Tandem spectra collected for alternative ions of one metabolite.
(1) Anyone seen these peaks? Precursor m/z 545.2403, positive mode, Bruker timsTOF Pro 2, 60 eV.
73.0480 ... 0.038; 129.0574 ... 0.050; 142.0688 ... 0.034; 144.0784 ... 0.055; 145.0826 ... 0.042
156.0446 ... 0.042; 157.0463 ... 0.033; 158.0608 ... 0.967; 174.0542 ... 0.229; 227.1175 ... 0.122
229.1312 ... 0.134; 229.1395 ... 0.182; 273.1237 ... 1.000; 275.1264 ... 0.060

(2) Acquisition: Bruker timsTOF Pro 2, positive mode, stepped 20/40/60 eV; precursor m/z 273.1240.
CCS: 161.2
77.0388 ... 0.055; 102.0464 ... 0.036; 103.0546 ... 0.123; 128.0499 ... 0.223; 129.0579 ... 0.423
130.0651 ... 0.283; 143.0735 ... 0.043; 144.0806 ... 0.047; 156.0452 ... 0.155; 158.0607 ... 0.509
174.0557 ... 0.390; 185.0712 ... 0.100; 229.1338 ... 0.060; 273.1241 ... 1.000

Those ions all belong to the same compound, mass 272.1165 from 545.2403 as [2M+H]+, 272.1167 from 273.1240 as [M+H]+.
Formula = C15H16N2O3
Fragments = from the [2M+H]+ precursor, 273.1237 C15H17N2O3+, 227.1175 C14H15N2O+, 158.0608 C10H8NO+, 156.0446 C10H6NO+, 129.0574 C9H7N+
Smiles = CCCN(CC(=O)O)C(=O)c1cccc2ccncc12
Name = 2-[1-(isoquinolin-8-yl)-N-propylformamido]acetic acid
